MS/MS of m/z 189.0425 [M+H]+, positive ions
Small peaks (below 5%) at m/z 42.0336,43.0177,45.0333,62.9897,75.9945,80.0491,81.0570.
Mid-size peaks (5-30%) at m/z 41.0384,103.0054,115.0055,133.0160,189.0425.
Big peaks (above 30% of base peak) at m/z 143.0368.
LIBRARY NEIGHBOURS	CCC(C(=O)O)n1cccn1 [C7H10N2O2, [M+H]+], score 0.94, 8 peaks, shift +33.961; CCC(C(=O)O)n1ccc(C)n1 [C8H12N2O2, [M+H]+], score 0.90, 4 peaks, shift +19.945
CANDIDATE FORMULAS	C7H9ClN2O2 (-0.2 ppm), C6H9N2O3P (+0.8 ppm), C5H5FN4O3 (+3.5 ppm)
FORMULA	C7H9ClN2O2
SMILES	c1c(Cl)cnn1C(CC)C(=O)O
INSTRUMENT	Orbitrap ID-X
COLLISION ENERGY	merged NCE 20/30/60
